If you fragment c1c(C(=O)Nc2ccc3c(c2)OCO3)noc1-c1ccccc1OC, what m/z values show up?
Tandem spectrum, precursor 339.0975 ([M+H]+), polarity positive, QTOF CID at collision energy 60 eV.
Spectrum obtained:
173.036   9 [C9H5N2O2+]; 156.045   15 [C10H6NO+]; 145.040   28; 137.047   39 [C7H7NO2+]; 136.041   58 [C7H6NO2+];
135.045   100; 118.042   10; 117.045   10; 116.050   76 [C8H6N+]; 106.029   20 [C6H4NO+];
92.026   22 [C6H4O+]; 91.055   25 [C7H7+]; 90.034   13 [C6H4N+]; 89.039   69 [C7H5+]; 80.013   11 [C4H2NO+];
77.039   81 [C6H5+]
